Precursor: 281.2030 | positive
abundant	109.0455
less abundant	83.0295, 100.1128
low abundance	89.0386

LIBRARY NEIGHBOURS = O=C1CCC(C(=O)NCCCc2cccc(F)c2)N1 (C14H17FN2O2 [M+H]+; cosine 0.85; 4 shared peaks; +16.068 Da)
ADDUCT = [M+H]+
CANDIDATE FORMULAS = C13H26F2N2O2 (-1.8 ppm), C16H25FN2O (+2.3 ppm), C19H24N2 (+6.3 ppm), C9H22F2N8 (+7.8 ppm), C11H28N4O2S (+8.7 ppm); 11 CHNOPSFCl formulas within 10 ppm
FORMULA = C16H25FN2O
FRAGMENTS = 109.0455 C7H6F+; 100.1128 C6H14N+
DIAGNOSTIC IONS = 109.0455 = fluorobenzyl
SMILES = CCC(NC(=O)C(CC(C)C)NC)c1ccc(F)cc1
NAME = (2S)-N-[(1S)-1-(4-fluorophenyl)propyl]-4-methyl-2-(methylamino)pentanamide
INSTRUMENT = Bruker timsTOF Pro 2
COLLISION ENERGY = 60 eV
CCS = 172.3
